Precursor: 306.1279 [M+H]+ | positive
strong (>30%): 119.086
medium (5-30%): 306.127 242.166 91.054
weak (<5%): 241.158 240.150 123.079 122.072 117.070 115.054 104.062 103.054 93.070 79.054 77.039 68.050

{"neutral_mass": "305.1198", "candidate_formulas": "C10H22F2NO5P (+0.8 ppm), C15H19N3O2S (+2.7 ppm), C9H19ClF3N5O (-7.9 ppm); 40 CHNOPSFCl formulas within 10 ppm", "formula": "C15H19N3O2S", "fragments": "119.086 C9H11+; 104.062 C8H8+; 91.054 C7H7+", "diagnostic_ions": "91.054 = benzyl/tropylium, 77.039 = phenyl", "rdbe": "8", "smiles": "Cc1cc(C)cc(CS(=O)(=O)Cc2nc(C3CC3)n[nH]2)c1", "instrument": "Bruker timsTOF Pro 2", "collision_energy": "stepped 20/40/60 eV", "ccs": "169.6"}
